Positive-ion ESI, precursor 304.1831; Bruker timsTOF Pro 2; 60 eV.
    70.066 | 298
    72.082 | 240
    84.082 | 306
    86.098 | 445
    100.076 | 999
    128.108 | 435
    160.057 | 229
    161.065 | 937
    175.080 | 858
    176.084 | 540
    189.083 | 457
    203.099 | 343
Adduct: [M+H]+
Neutral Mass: 303.1747
Formula: C17H22FN3O
Smiles: Cc1cc(NCCN2CCCOCC2)c2cc(F)ccc2n1
Name: 6-fluoro-2-methyl-N-[2-(1,4-oxazepan-4-yl)ethyl]quinolin-4-amine
